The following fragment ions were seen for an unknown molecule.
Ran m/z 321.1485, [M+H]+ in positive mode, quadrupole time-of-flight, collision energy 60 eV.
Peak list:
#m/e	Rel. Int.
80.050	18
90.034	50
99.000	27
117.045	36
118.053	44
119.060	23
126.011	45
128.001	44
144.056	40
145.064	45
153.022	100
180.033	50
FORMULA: C16H21ClN4O
SMILES: CC(C)(C(=O)NCCc1cnc2c(Cl)cnn2c1)C1CCC1
NAME: N-(2-{3-chloropyrazolo[1,5-a]pyrimidin-6-yl}ethyl)-2-cyclobutyl-2-methylpropanamide
